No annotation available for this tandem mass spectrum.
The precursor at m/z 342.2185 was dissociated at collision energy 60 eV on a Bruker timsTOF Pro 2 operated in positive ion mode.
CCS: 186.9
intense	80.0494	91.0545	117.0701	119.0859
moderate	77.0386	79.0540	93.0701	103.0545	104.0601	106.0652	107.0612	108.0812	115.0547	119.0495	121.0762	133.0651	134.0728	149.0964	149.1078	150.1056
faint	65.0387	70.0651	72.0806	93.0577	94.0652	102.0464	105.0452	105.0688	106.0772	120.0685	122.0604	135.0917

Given [M+H]+, one obtains M = 342.2185 - 1.0073 = 341.2112 Da.
Mass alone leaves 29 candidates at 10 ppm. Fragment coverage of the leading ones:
C17H28FN3O3 -0.7 ppm, 91%
C20H27N3O2 +2.6 ppm, 94%
C15H28ClN7 +5.1 ppm, 85%
C13H24FN9O +7.1 ppm, 94%
C17H31N3O2S -7.3 ppm, 90%
Fragment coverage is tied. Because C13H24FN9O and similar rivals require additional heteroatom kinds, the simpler C20H27N3O2 is chosen (+2.6 ppm; RDBE 9).
Diagnostic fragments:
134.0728 C7H8N3+, loss of C13H20O2
119.0859 C9H11+, loss of C11H17N3O2
117.0701 C9H9+, loss of C11H19N3O2
91.0545 C7H7+, loss of C13H21N3O2; benzyl/tropylium
80.0494 C5H6N+, loss of C15H22N2O2
Cleavage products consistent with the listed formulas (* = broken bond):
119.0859 *c1ccc(C)cc1C(*)C
117.0701 *c1ccc(C)cc1C(*)C
91.0545 *c1ccc(C)cc1*
80.0494 *c1ccncc1
Final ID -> CCC(c1ccncc1)N(C)C(=O)NC(C)c1cc(C)ccc1OC | C20H27N3O2
